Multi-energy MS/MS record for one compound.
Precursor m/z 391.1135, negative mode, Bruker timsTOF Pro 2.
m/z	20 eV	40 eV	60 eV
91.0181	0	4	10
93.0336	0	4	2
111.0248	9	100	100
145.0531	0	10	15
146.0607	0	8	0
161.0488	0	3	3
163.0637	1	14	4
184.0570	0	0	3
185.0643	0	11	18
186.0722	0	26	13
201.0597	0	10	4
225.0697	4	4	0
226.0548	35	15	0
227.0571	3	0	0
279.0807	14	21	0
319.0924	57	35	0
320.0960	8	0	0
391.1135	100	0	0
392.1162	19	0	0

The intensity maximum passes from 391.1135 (C19H20FN2O4S-) at low energy to 111.0248 (C6H4FO-) at high energy.
1. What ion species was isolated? [M-H]-
2. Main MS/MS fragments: 319.0924 C16H16FN2O2S-; 279.0807 C13H15N2O3S-; 226.0548 C10H12NO3S-; 163.0637 C9H9NO2-; 145.0531 C9H7NO-; 111.0248 C6H4FO-; 91.0181 C6H3O-
3. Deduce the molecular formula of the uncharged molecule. C19H21FN2O4S
4. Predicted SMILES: S(=O)(=O)(NCC1CC1)c1ccc(NC(=O)C(C)Oc2cccc(F)c2)cc1
5. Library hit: N-{4-[(cyclopropylmethyl)sulfamoyl]phenyl}-2-(3-fluorophenoxy)propanamide
